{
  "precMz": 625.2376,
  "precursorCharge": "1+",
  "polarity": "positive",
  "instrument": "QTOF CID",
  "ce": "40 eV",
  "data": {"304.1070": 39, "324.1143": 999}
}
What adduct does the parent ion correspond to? [2M+Na]+
Elemental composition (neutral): C13H17F2N3O3
Fragment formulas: 304.1070 C13H16FN3NaO3+
